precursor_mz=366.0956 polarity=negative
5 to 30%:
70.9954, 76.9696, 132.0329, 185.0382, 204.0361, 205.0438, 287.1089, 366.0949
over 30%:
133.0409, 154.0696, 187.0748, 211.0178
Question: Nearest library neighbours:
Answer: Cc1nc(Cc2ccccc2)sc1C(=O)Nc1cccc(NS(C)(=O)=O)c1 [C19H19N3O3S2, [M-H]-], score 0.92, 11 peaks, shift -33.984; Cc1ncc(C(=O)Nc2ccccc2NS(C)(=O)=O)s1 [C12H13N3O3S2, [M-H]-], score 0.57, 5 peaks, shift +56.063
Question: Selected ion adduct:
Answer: [M-H]-
Question: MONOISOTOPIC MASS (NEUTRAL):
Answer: 367.1024
Question: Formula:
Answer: C16H21N3O3S2
Question: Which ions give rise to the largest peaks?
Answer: 211.0178 C8H7N2O3S-; 154.0696 C8H12NS-; 133.0409 C7H5N2O-
Question: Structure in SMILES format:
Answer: CCCCc1nc(C)c(C(=O)Nc2cccc(NS(C)(=O)=O)c2)s1
Question: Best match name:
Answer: 2-butyl-N-(3-methanesulfonamidophenyl)-4-methyl-1,3-thiazole-5-carboxamide
Question: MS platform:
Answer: Bruker timsTOF Pro 2
Question: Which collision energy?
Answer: 40 eV
Question: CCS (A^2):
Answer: 188.6
